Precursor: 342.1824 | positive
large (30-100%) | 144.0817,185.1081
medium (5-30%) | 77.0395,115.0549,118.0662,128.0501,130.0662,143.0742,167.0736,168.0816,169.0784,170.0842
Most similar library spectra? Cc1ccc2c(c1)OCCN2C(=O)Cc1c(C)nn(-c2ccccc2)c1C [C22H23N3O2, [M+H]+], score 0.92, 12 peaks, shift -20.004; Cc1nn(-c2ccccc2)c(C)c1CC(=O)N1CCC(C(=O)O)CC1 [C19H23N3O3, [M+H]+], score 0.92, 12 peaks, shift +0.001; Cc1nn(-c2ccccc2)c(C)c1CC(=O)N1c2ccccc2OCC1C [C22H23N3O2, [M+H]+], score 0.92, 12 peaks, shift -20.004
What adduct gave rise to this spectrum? [M+H]+
Exact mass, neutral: 341.1739
So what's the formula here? C19H23N3O3
Indicative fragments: 77.0395 = phenyl
What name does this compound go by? 1-[2-(3,5-dimethyl-1-phenyl-1H-pyrazol-4-yl)acetyl]-3-methylpyrrolidine-3-carboxylic acid
Which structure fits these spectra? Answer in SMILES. Cc1nn(-c2ccccc2)c(C)c1CC(=O)N1CCC(C)(C(=O)O)C1
Which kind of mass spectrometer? Bruker timsTOF Pro 2
CE: 60 eV
Collision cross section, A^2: 184.7
